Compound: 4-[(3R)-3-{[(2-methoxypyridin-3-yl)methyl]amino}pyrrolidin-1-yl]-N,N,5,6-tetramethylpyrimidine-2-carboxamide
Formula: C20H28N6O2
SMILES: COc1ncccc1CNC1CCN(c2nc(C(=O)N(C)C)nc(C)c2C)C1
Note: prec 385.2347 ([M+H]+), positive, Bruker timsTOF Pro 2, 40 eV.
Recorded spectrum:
92.0495	73	C6H6N+
94.0652	14	C6H8N+
122.0604	100	C7H8NO+
174.1030	10	C10H12N3+
219.1248	8	C11H15N4O+
235.1467	7
247.1558	15	C13H19N4O+
262.1665	6	C13H20N5O+
278.1977	3	C14H24N5O+
385.2353	6	C20H29N6O2+
